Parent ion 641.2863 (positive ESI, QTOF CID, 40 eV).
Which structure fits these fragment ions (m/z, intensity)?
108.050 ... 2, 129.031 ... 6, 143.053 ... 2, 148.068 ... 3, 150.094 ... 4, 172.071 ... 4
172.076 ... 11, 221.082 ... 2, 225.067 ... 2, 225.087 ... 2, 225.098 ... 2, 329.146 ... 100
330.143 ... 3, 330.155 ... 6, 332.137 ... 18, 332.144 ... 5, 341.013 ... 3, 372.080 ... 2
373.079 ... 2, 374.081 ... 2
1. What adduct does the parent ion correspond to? [2M+Na]+
2. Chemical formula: C18H19N3O2
3. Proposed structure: c1(CN(C)Cc2cccc(O)c2)nc(-c2ccc(C)cc2)no1
